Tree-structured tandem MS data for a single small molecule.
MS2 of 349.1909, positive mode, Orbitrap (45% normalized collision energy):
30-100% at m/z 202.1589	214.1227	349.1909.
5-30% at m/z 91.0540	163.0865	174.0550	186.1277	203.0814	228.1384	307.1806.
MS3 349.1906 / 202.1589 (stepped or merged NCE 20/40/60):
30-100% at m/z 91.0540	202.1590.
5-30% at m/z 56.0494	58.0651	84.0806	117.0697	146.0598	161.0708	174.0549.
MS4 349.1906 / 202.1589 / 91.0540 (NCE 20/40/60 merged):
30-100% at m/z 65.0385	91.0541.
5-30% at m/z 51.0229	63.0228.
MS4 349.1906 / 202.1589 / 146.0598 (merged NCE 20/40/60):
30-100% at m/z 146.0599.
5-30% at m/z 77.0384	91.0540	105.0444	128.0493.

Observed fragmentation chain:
C22H25N2O2+, minus C8H5NO2 gives C14H20N+, minus C7H13N gives C7H7+
1. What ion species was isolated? [M+H]+
2. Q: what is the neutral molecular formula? C22H24N2O2
3. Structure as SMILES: O=C1CC(N2CCC(Cc3ccccc3)CC2)C(=O)N1c1ccccc1
